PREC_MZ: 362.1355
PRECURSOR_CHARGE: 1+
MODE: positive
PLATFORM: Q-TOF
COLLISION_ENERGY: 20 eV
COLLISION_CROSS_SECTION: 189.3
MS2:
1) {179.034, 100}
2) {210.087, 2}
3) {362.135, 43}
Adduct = [M+H]+
Formula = C17H19N3O6
Smiles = CCN1C(=O)C2CN(C(=O)c3ccc(OCC(=O)O)cc3)CCN2C1=O
Name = 2-(4-{2-ethyl-1,3-dioxo-octahydroimidazo[1,5-a]pyrazine-7-carbonyl}phenoxy)acetic acid
